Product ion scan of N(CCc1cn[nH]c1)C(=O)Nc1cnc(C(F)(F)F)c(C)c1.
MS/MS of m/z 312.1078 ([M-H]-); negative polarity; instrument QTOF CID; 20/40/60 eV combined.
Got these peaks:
175.049,100 [C7H6F3N2-] / 135.035,62 [C7H4FN2-] / 312.109,12 [C13H13F3N5O-] / 155.045,6
